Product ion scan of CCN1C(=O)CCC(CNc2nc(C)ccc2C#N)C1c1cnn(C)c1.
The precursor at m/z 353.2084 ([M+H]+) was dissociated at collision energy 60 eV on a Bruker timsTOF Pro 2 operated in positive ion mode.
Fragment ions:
121.0768 100%
133.0768 93%
94.0656 29%
146.0721 28%
119.0611 18%
95.0618 18%
80.0503 17%
92.0496 13%
117.0453 12%
106.0657 11%
118.0530 11%
105.0453 10%
93.0577 9%
163.0878 9%
135.0922 9%
106.0532 8%
77.0392 7%
147.0923 7%
90.0343 7%
93.0451 6%
